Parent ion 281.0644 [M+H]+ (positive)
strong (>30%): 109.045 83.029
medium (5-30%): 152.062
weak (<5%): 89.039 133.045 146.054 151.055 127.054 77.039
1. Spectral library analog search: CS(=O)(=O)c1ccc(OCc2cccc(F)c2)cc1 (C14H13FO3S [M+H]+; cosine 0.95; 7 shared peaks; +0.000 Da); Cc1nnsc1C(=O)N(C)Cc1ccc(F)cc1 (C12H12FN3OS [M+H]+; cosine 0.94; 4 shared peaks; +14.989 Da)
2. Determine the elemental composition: C14H13FO3S
3. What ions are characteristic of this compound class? 109.045 = fluorobenzyl
4. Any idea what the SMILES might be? CS(=O)(=O)c1ccc(OCc2ccccc2F)cc1
5. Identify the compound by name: 1-[(2-fluorophenyl)methoxy]-4-methanesulfonylbenzene
6. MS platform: Bruker timsTOF Pro 2
7. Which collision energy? 60 eV
8. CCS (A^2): 165.7
